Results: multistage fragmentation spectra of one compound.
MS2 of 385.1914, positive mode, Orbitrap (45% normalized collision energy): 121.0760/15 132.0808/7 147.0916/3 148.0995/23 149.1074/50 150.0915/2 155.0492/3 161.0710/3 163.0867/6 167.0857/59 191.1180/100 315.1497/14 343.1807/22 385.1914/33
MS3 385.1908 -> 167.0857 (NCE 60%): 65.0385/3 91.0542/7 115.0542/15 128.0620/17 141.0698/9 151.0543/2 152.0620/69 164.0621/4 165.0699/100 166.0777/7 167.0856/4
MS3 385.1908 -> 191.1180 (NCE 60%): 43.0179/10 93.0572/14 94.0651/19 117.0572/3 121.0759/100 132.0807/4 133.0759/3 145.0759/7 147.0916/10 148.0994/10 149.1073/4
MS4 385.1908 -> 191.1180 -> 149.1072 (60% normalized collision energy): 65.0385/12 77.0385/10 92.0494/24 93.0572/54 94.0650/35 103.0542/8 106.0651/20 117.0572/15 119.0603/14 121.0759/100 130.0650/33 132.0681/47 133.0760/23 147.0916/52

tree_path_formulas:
C25H25N2O2+ -(C12H14N2O2)-> C13H11+
C25H25N2O2+ -(C14H10O)-> C11H15N2O+ -(C2H2O)-> C9H13N2+
ADDUCT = [M+H]+
FORMULA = C25H24N2O2
SMILES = CC(=O)N1CCCc2cc(NC(=O)Cc3ccc(-c4ccccc4)cc3)ccc21
